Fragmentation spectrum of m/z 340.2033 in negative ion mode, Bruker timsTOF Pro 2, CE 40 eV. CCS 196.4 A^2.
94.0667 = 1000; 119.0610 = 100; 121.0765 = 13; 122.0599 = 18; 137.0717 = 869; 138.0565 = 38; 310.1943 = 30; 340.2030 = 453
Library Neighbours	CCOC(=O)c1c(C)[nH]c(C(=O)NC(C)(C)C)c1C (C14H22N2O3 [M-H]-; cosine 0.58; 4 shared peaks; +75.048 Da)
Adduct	[M-H]-
Neutral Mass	341.2103
Candidate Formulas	C12H29ClFN7O (-0.1 ppm), C20H27N3O2 (+0.7 ppm), C12H31N5O4S (+2.6 ppm), C16H23N9 (+8.6 ppm); 28 CHNOPSFCl formulas within 10 ppm
Formula	C20H27N3O2
Fragments	310.1943 C19H24N3O-; 138.0565 C7H8NO2-; 137.0717 C7H9N2O-; 119.0610 C7H7N2-; 94.0667 C6H8N-
Smiles	Cc1cc(C)c(C(=O)NC2CN(Cc3ccccc3)CCC2CO)[nH]1
Name	N-[1-benzyl-4-(hydroxymethyl)piperidin-3-yl]-3,5-dimethyl-1H-pyrrole-2-carboxamide
